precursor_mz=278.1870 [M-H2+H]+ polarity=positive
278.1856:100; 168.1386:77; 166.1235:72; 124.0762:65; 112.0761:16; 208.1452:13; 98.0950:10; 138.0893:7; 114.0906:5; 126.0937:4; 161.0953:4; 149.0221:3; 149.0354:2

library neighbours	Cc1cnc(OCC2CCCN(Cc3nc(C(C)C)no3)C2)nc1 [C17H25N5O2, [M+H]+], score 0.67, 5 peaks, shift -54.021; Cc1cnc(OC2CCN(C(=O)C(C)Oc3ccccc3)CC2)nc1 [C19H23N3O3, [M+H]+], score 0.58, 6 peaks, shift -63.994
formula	C15H25N3O2
smiles	CC(C)c1nc(C2CCCN2CCOCC2CC2)no1
instrument	Bruker timsTOF Pro 2
collision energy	20 eV
ccs	168.9
